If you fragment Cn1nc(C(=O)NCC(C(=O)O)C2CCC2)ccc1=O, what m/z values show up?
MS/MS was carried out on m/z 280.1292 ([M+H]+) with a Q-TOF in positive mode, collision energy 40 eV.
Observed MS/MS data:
Ion m/z	RA [%]	annotation
77.0398	6	C6H5+
79.0550	38	C6H7+
80.0143	7	C4H2NO+
81.0703	55	C6H9+
82.0528	5	C4H6N2+
95.0139	7	C5H3O2+
111.0562	30	C5H7N2O+
124.0652	5
137.0348	57	C6H5N2O2+
166.0621	100	C7H8N3O2+
208.1085	19	C10H14N3O2+
280.1309	7	C13H18N3O4+
CCS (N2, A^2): 171.3
